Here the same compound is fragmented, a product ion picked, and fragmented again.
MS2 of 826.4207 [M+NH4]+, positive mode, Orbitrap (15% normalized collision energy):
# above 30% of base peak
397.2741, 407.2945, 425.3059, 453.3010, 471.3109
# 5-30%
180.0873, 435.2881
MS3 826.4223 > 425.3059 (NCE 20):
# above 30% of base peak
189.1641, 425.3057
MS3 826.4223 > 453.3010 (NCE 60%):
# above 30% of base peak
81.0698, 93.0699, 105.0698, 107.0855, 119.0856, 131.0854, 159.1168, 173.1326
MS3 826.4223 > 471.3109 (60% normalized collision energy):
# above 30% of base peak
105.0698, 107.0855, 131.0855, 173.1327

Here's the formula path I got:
C41H64NO16+ -(C13H23NO13)-> C28H41O3+
C41H64NO16+ -(C12H23NO12)-> C29H41O4+
C41H64NO16+ -(C12H21NO11)-> C29H43O5+
Anyone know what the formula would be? C41H60O16
Suggested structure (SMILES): C=C1CCC2(C(=O)OC3OC(CO)C(O)C(O)C3O)CCC3(C)C(=CCC4C5(C)CC(O)C(OC6OC(C(=O)O)C(O)C(O)C6O)C(C)(C=O)C5CCC43C)C2C1
